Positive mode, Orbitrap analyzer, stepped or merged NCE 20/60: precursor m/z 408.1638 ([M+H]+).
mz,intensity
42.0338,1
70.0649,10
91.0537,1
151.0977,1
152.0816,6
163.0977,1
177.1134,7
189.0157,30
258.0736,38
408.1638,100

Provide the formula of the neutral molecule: C19H20F3N5O2. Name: 1-{3-METHYL-2H,3H-IMIDAZO[1,2-C]PYRIMIDIN-7-YL}-4-[3-(TRIFLUOROMETHOXY)BENZOYL]PIPERAZINE. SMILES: CC1CN=C2C=C(N3CCN(C(=O)c4cccc(OC(F)(F)F)c4)CC3)N=CN21.
